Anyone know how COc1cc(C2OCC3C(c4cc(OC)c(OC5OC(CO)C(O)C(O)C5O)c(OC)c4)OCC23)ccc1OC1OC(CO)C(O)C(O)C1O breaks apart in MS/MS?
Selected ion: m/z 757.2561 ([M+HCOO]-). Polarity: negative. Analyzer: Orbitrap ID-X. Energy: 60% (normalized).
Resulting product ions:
strong (>30%): 151.0391 166.0262 181.0496
medium (5-30%): 136.0157 357.0971 372.1199
